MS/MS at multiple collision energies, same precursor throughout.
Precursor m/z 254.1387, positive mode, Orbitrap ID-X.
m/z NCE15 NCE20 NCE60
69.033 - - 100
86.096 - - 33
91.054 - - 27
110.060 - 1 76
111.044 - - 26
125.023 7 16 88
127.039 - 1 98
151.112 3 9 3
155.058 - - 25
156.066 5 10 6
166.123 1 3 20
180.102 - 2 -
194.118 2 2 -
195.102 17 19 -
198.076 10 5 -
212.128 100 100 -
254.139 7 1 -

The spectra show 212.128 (C11H18NO3+) as the strongest signal at low energy, with 69.033 (C4H5O+) taking its place at high energy.
Q: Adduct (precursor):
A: [M+H]+
Q: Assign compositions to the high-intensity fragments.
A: 212.128 C11H18NO3+, 195.102 C11H15O3+, 166.123 C10H16NO+, 156.066 C7H10NO3+, 155.058 C7H9NO3+, 127.039 C6H7O3+, 125.023 C6H5O3+, 111.044 C6H7O2+
Q: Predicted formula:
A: C13H19NO4
Q: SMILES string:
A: CCC(C)C(NC(C)=O)c1cc(OC)cc(=O)o1
Q: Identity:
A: Campyrone A
Q: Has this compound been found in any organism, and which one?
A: Aspergillus niger
